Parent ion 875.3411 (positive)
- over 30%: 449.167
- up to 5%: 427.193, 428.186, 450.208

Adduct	[2M+Na]+
Neutral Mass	426.1766
Formula	C21H25F3N2O4
Instrument	Bruker timsTOF Pro 2
Collision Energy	20 eV
Ccs	279.4
